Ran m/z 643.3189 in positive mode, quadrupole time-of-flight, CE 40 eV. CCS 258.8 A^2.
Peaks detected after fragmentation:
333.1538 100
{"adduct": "[2M+Na]+", "formula": "C14H22N4O4"}
